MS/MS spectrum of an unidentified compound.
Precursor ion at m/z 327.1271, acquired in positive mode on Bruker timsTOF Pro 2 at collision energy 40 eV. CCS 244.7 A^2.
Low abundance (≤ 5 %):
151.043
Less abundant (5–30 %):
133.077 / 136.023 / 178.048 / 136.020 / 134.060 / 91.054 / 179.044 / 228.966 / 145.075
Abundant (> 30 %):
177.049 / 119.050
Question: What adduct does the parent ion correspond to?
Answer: [M+H]+
Question: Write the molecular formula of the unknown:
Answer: C17H18N4OS
Question: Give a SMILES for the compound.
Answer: Cn1cc(CNCc2cccc(C(N)=O)c2)c(-c2cccs2)n1
